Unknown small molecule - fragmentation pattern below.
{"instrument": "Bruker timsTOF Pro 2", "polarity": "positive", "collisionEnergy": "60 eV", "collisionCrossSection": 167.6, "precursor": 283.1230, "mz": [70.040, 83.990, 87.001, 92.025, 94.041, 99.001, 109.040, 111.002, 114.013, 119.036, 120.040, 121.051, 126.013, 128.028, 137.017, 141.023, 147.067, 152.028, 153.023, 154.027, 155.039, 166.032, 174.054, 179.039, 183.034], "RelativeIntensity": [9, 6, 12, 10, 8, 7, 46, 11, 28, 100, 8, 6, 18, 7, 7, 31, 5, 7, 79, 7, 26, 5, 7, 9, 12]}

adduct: [M+H]+
formula: C12H18N4O2S
smiles: c12c(NCC(O)(CC)CC)ncnc1SCC(=O)N2
